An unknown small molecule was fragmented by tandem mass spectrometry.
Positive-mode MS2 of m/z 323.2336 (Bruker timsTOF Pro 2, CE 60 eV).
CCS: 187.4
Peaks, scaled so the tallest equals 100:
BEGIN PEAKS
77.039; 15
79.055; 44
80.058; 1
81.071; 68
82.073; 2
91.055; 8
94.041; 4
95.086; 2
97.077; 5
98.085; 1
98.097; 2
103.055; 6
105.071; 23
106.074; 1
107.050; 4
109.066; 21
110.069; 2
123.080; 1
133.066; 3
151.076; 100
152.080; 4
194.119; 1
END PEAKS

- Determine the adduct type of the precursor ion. [M+H]+
- Assigned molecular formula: C18H30N2O3
- Suggested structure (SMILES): Cc1oc(C(C)C)cc1C(=O)N1CCN(CC(C)(C)O)CC1C
